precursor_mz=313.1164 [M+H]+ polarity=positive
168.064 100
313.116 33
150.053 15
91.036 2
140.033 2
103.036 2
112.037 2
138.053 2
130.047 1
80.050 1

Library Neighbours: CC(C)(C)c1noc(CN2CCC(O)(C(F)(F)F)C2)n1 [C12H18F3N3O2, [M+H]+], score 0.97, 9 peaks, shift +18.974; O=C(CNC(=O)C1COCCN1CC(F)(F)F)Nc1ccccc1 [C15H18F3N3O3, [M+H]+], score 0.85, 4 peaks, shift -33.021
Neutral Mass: 312.1086
Candidate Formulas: C11H21ClN2O6 (+1.0 ppm), C10H13FN8O3 (-1.1 ppm), C15H15F3N2O2 (+1.8 ppm), C13H12N8O2 (+2.6 ppm); 52 CHNOPSFCl formulas within 10 ppm
Formula: C15H15F3N2O2
Fragments: 168.064 C6H9F3NO+; 150.053 C6H7F3N+
Groups: alcohol; tertiary amine; benzene ring; pyrrolidine; trifluoromethyl
Smiles: OC1(C(F)(F)F)CCN(Cc2cc(-c3ccccc3)on2)C1
Name: 1-[(5-phenyl-1,2-oxazol-3-yl)methyl]-3-(trifluoromethyl)pyrrolidin-3-ol
Instrument: Bruker timsTOF Pro 2
Collision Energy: stepped 20/40/60 eV
Ccs: 170.5
